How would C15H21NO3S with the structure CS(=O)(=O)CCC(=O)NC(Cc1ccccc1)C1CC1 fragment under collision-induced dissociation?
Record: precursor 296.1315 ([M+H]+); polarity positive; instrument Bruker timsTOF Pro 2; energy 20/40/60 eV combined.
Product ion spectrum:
91.055 999 C7H7+
145.102 626 C11H13+
216.139 530 C14H18NO+
162.128 248 C11H16N+
117.070 219 C9H9+
120.081 159 C8H10N+
135.012 154 C4H7O3S+
152.038 97 C4H10NO3S+
Collision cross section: 167.2
